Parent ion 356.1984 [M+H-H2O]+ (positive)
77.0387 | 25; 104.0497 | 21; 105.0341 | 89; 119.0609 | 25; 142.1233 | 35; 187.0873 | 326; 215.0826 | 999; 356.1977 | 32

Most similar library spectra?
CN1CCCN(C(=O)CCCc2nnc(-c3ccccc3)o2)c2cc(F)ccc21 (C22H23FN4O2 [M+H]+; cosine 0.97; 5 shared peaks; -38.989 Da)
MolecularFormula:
C20H27N3O4
What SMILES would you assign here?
CN(C)C(=O)C1CCC(CNC(=O)C2CCCN2C(=O)c2ccccc2)O1
Which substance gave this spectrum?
1-benzoyl-N-{[5-(dimethylcarbamoyl)oxolan-2-yl]methyl}pyrrolidine-2-carboxamide
Instrument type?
Bruker timsTOF Pro 2
Which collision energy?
20/40/60 eV combined
CCS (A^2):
191.8
